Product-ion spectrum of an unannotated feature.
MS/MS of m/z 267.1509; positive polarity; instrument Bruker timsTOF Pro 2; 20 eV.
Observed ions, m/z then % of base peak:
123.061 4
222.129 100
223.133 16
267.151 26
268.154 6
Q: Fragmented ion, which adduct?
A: [M+H]+
Q: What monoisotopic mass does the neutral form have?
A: 266.1431
Q: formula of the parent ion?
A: C14H20FN2O2+
Q: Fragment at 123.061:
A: C8H8F+
Q: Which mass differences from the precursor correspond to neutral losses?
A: CH3NO (formamide (or NH3 + CO)) to 222.129
Q: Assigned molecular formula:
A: C14H19FN2O2
Q: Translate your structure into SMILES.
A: CC1OCCN(CCc2ccccc2F)C1C(N)=O
